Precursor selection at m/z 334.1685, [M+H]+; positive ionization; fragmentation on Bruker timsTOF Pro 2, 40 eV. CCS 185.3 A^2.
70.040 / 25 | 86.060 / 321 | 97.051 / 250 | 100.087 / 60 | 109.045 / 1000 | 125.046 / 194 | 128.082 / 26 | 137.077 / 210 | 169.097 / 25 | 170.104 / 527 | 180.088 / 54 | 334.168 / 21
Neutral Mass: 333.1601
Formula: C16H20FN5O2
Fragments: 180.088 C7H10N5O+; 170.104 C6H12N5O+; 137.077 C9H10F+; 125.046 C4H5N4O+; 109.045 C7H6F+; 97.051 C3H5N4+; 86.060 C4H8NO+
Diagnostic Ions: 109.045 = fluorobenzyl
Smiles: CCC(C(=O)Nc1ncn(CC(=O)N(C)C)n1)c1ccc(F)cc1
